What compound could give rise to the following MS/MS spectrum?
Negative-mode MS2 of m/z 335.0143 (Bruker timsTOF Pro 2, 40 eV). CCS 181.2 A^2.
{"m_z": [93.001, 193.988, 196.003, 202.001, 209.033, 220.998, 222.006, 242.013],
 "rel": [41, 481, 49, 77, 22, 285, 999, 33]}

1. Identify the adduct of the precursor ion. [M-H]-
2. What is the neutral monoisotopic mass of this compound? 336.0214
3. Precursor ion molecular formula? C12H10F3N2O2S2-
4. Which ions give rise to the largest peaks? 220.998 C10H3F2N2S-; 93.001 C2H5O2S-
5. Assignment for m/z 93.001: C2H5O2S-
6. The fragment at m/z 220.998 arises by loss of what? C2H7FO2S
7. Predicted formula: C12H11F3N2O2S2
8. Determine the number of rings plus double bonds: 7
9. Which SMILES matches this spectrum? CCS(=O)(=O)Nc1ncc(Cc2ccc(F)c(F)c2F)s1
